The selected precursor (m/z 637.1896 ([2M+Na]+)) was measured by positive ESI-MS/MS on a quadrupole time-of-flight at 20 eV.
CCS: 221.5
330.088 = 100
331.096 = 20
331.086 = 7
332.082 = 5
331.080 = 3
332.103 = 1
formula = C14H17N3O3S
